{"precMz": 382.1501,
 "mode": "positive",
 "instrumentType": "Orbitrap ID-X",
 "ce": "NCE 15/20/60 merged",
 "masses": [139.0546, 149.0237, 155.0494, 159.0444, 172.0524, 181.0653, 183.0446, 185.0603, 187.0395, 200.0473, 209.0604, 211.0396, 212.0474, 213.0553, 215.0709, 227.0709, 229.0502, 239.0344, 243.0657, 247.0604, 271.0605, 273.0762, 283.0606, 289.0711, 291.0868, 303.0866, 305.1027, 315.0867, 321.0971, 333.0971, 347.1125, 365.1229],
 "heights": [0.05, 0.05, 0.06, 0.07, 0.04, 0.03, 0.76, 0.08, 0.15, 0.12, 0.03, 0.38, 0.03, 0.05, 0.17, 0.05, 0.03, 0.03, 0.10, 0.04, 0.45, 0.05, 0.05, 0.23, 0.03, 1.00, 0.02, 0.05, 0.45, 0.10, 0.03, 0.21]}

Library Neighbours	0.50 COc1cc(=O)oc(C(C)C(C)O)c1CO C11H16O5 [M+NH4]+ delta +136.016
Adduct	[M+NH4]+
Neutral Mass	364.1158
Formula	C18H20O8
Fragments	321.0971 C16H17O7+; 303.0866 C16H15O6+; 271.0605 C15H11O5+; 211.0396 C13H7O3+; 183.0446 C12H7O2+
Class	Benzenoids > Indanes > Indanones
Smiles	COC(=O)CC1CC2(C(=O)c3c(O)cccc3C2(O)C(=O)OC)C(C)O1
